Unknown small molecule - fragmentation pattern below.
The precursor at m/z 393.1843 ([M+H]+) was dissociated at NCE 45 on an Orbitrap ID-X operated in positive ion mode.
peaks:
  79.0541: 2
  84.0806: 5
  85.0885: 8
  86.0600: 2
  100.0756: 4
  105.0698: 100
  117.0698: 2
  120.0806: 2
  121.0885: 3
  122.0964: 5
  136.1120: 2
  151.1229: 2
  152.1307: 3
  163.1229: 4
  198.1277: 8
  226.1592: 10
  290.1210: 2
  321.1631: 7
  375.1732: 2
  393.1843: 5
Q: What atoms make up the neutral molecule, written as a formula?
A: C20H28N2O4S
Q: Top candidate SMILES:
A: CC1OC2(CC3CCC(C2)N3S(=O)(=O)CCc2ccccc2)CN(C)C1=O
